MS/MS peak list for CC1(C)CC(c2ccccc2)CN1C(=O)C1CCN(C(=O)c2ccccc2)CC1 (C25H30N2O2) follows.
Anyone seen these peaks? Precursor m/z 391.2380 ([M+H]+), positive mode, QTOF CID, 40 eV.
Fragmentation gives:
77.0397 13 C6H5+
105.0346 100 C7H5O+
117.0711 11 C9H9+
159.1175 9 C12H15+
176.1443 5 C12H18N+
188.1077 19 C12H14NO+
216.1031 5 C13H14NO2+
391.2376 3 C25H31N2O2+
